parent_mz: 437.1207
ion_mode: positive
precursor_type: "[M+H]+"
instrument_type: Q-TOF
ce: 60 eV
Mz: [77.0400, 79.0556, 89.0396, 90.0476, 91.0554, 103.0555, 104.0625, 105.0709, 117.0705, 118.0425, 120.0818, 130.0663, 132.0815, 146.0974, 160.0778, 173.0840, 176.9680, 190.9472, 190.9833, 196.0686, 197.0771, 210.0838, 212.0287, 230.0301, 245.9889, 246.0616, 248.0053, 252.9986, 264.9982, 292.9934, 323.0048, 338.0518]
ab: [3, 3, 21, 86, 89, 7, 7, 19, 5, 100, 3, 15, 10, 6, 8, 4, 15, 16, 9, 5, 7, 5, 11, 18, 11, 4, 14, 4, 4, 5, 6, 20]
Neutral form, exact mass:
436.1121
Which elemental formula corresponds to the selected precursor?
C22H24Cl2FN2O2+
Product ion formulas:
338.0518 C17H15Cl2FNO+; 248.0053 C10H9Cl2FNO+; 245.9889 C10H7Cl2FNO+; 212.0287 C10H8ClFNO+; 190.9833 C8H6Cl2F+; 190.9472 C7H2Cl2FO+; 176.9680 C7H4Cl2F+; 104.0625 C8H8+
Anyone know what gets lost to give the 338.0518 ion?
C5H9NO
Formula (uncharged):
C22H23Cl2FN2O2
What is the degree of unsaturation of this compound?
11
Which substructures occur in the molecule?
amide; tertiary amine; benzene ring; morpholine; pyrrolidine; aryl fluoride; aryl chloride
Deduced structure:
O=C(c1ccc(CN2CCCC2)cc1)N1CCOC(c2cc(F)c(Cl)cc2Cl)C1
